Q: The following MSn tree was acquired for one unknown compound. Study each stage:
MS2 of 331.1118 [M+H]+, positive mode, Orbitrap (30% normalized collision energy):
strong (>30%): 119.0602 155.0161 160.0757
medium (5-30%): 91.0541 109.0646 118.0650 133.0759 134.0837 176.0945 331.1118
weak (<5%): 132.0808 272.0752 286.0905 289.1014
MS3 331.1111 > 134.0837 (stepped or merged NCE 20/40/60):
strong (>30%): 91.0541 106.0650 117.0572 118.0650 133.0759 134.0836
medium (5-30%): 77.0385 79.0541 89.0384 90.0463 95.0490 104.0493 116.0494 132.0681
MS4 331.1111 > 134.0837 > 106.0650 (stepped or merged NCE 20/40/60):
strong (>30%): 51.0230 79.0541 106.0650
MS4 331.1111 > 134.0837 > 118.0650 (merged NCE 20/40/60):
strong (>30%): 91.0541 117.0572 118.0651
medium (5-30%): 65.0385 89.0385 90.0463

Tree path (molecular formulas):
C17H19N2O3S+ -(C9H9O3S)-> C8H10N2+ -(CH2N)-> C7H8N+
C17H19N2O3S+ -(C9H9O3S)-> C8H10N2+ -(H2N)-> C8H8N+
Question: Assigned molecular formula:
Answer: C17H18N2O3S
Question: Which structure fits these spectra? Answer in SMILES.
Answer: Cc1ccc(S(=O)(=O)NC2CC(=O)N(c3ccccc3)C2)cc1
